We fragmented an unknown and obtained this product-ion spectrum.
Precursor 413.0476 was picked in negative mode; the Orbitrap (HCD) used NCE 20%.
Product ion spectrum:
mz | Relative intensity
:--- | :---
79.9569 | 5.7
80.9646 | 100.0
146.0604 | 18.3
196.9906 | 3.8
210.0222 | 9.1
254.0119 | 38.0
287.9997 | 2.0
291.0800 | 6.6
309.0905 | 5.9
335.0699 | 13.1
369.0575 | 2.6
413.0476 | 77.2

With [M-H]- as the ion type, we get M = 413.0476 + 1.0073 = 414.0549.
Q: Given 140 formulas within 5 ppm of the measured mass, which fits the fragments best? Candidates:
C17H11FN6O4S +0.5 ppm, 100%
C18H15N4O4PS -0.7 ppm, 100%
C9H12F6N6O4S +0.9 ppm, 99%
C13H16F2N2O9S +1.0 ppm, 100%
C16H18N2O7S2 -1.6 ppm, 100%
Tie-break: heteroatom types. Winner C16H18N2O7S2 (-1.6 ppm, RDBE 9); runner-up C17H11FN6O4S needs more element kinds.
With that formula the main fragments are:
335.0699 C15H15N2O5S-, loss of CH2O2S
309.0905 C14H17N2O4S-, loss of C2O3S
291.0800 C14H15N2O3S-, loss of C2H2O4S
254.0119 C10H8NO5S-, loss of C6H9NO2S
210.0222 C9H8NO3S-, loss of C7H9NO4S
146.0604 C9H8NO-, loss of C7H9NO6S2
80.9646 HO3S-, loss of C16H16N2O4S
The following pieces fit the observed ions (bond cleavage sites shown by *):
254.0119 *C(=O)C(*)NC(=O)C(c1ccccc1)S(=O)(=O)O
80.9646 *S(=O)(=O)O
Result: Sulbenicillin | C16H18N2O7S2 | CC1(C)SC2C(NC(=O)C(c3ccccc3)S(=O)(=O)O)C(=O)N2C1C(=O)O
Chemical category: Amino acids, peptides, and analogues
